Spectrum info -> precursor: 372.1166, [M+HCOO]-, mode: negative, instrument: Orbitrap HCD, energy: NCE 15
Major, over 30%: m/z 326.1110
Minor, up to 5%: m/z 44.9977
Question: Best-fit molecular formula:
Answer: C18H15F2N3O
Question: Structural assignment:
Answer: Cc1ccc(F)cc1C(=O)NCc1ccc(-n2ccnc2)c(F)c1
